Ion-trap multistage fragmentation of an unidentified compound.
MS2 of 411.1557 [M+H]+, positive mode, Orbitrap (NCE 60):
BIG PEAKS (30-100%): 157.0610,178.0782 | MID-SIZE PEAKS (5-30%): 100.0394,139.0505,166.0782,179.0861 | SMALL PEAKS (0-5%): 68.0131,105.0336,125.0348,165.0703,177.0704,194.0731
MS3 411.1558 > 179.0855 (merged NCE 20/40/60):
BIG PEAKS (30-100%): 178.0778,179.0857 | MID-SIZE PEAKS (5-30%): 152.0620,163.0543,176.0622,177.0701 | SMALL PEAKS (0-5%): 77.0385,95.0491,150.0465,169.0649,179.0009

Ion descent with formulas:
C22H23N2O6+ -(C8H12N2O6)-> C14H11+
Q: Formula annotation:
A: C22H22N2O6
Q: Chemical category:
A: Diphenylmethanes
Q: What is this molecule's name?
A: Darusentan
Q: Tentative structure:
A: COc1cc(OC)nc(OC(C(=O)O)C(OC)(c2ccccc2)c2ccccc2)n1
